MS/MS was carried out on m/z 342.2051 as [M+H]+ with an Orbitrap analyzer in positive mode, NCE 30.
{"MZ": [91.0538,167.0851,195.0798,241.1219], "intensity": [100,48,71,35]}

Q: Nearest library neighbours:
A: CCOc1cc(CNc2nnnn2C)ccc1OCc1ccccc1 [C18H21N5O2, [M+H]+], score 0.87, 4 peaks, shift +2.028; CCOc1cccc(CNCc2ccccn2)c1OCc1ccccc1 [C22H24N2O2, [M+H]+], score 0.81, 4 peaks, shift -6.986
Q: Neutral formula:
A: C21H27NO3
Q: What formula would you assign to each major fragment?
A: 241.1219 C16H17O2+; 195.0798 C14H11O+; 167.0851 C13H11+; 91.0538 C7H7+
Q: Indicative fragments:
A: 91.0538 = benzyl/tropylium
Q: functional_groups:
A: secondary amine; benzene ring
Q: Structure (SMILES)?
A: CCOc1cccc(CNCC2CCCO2)c1OCc1ccccc1
